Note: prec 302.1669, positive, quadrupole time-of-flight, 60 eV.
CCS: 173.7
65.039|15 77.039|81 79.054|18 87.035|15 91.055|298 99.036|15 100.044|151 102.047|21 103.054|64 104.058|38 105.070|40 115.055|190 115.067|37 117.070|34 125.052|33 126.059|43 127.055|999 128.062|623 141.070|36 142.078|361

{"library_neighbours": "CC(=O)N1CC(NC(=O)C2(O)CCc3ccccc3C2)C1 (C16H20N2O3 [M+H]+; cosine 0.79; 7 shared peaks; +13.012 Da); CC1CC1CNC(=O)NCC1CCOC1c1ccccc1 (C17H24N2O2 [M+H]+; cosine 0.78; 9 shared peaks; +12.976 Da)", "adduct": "[M+H]+", "neutral_mass": "301.1590", "formula": "C17H20FN3O", "precursor_ion": "C17H21FN3O+", "smiles": "CCc1ncnc(NCC2(c3ccccc3)CC(O)C2)c1F"}
